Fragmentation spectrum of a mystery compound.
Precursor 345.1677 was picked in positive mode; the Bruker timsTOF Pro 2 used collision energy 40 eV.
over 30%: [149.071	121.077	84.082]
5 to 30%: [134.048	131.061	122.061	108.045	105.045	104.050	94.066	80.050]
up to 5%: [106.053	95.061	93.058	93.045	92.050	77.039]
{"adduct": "[M+H]+", "formula": "C16H20N6O3", "smiles": "C1(c2cnn(C)c2)CC1C(=O)N1CCCC(n2cc(C(=O)O)nn2)C1"}
